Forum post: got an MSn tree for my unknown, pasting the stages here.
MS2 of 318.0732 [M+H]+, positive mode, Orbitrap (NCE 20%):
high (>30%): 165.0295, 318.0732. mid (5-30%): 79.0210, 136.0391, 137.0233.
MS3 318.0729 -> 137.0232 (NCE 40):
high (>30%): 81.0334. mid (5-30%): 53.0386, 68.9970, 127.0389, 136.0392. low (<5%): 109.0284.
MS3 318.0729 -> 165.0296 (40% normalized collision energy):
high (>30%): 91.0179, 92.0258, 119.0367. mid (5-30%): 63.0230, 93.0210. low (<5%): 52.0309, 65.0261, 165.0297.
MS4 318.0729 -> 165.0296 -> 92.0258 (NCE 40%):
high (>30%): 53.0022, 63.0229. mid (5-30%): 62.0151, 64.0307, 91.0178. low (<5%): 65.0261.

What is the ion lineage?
C14H12N3O6+ -(C7H7N3O3)-> C7H5O3+
C14H12N3O6+ -(C7H7NO3)-> C7H5N2O3+ -(CHN2O2)-> C6H4O+
FORMULA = C14H11N3O6
SMILES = O=C(NN=Cc1ccc(O)c([N+](=O)[O-])c1)c1cc(O)cc(O)c1
NAME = Neuraminidase-IN-1
